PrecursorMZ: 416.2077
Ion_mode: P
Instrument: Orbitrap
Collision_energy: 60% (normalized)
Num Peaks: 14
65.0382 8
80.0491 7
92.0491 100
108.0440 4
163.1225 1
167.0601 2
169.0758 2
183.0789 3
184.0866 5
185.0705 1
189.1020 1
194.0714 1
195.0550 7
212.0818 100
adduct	[M+H]+
formula	C24H25N5O2
smiles	CC(=O)N1CC(C)(C)c2ccc(NC(=O)c3cccnc3NCc3ccncc3)cc21
